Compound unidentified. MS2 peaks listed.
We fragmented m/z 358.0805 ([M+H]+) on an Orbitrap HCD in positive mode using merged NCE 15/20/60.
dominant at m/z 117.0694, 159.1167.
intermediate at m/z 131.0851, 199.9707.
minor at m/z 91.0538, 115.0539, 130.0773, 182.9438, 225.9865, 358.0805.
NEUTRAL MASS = 357.0728
PRECURSOR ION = C19H21BrNO+
FRAGMENTS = 199.9707 C7H7BrNO+; 182.9438 C7H4BrO+; 159.1167 C12H15+; 131.0851 C10H11+; 117.0694 C9H9+
FORMULA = C19H20BrNO
RDBE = 10
SMILES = CC(NC(=O)c1ccc(Br)cc1)c1ccc2c(c1)CCCC2
